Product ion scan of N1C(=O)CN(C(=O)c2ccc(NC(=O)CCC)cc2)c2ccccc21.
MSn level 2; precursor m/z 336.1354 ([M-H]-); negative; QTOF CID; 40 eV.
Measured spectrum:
# m/z, int
102.034, 0.039
117.046, 1.000
118.030, 0.077
119.061, 0.068
120.046, 0.141
129.046, 0.266
132.033, 0.047
133.040, 0.064
145.041, 0.317
147.056, 0.934
161.084, 0.681
190.087, 0.134
266.093, 0.036
336.135, 0.049
Collision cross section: 187.5
